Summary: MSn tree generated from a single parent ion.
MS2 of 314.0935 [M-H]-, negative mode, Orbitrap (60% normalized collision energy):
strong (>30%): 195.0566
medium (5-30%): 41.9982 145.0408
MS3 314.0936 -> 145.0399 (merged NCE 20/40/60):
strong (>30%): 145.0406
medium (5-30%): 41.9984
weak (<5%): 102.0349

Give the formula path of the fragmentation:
C19H12N3O2- -(C11H7NO)-> C8H5N2O-
formula	C19H13N3O2
smiles	O=C(Nc1nnc(-c2ccccc2)o1)c1ccc2ccccc2c1
